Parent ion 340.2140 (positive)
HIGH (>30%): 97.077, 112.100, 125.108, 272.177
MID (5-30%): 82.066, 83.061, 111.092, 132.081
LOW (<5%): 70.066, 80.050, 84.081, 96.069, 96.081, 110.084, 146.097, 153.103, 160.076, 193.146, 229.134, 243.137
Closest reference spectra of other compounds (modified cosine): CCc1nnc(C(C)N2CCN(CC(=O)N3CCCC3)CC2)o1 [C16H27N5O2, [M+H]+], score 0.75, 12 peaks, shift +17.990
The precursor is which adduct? [M+H]+
Candidate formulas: C19H25N5O (+2.4 ppm), C19H33NS2 (+3.8 ppm), C16H29N5OS (-7.5 ppm); 21 CHNOPSFCl formulas within 10 ppm
Neutral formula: C19H25N5O
Rings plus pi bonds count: 10
Structural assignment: O=C(CN1CCN(CCn2ccnc2)CC1)N1CCc2ccccc21
State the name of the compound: 1-(2,3-dihydro-1H-indol-1-yl)-2-{4-[2-(1H-imidazol-1-yl)ethyl]piperazin-1-yl}ethan-1-one
Instrument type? Bruker timsTOF Pro 2
Energy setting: 40 eV
CCS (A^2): 258.8
